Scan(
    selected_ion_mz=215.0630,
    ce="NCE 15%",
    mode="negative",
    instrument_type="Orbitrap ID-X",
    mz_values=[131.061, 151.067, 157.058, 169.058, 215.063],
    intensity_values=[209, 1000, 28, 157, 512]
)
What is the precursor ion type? [M-H]-
Molecular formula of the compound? C9H10F2N2O2
Which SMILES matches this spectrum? O=C(O)Cn1nc(C(F)F)c2c1CCC2
